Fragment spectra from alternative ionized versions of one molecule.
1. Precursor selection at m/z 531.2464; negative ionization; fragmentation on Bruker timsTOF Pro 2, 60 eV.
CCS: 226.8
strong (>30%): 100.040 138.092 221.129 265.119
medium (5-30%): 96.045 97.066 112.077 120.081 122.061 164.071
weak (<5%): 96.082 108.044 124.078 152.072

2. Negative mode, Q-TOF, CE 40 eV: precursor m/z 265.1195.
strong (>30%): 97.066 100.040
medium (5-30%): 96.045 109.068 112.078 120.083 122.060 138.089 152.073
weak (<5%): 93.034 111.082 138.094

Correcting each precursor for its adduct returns 266.1268 from 531.2464 as [2M-H]-; 266.1268 from 265.1195 as [M-H]-.
Question: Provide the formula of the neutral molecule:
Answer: C13H18N2O4
Question: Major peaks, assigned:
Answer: from the [2M-H]- precursor, 265.119 C13H17N2O4-; 221.129 C12H17N2O2-; 138.092 C8H12NO-; 112.077 C6H10NO-; 100.040 C4H6NO2-
Question: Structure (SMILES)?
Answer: Cc1noc(C)c1CC(C)C(=O)NC1(C(=O)O)CC1
